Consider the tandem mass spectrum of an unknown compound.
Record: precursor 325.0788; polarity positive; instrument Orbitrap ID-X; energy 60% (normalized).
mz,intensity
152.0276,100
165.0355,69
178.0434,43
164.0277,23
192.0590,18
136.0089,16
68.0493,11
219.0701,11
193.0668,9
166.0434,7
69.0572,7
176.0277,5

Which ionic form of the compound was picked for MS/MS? [M+H]+. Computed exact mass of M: 324.0715. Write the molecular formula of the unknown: C13H16N4O2S2. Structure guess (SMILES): O=S(=O)(C1CC1)N1CCN(c2ncnc3sccc23)CC1.
